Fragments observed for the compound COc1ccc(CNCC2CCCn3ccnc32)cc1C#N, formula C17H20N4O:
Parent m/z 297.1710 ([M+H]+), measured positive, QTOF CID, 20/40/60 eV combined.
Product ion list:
FAINT: 65.0389 [C5H5+],81.0447 [C4H5N2+],82.0527 [C4H6N2+],103.0420 [C7H5N+],117.0577 [C8H7N+],118.0654 [C8H8N+],135.0919 [C8H11N2+],150.1022 [C8H12N3+],265.1451 [C16H17N4+]
MODERATE: 77.0386 [C6H5+],119.0495 [C8H7O+],121.0764 [C7H9N2+],122.0839 [C7H10N2+],123.0921 [C7H11N2+],268.1448 [C16H18N3O+]
INTENSE: 91.0546 [C7H7+],146.0605 [C9H8NO+],297.1714 [C17H21N4O+]
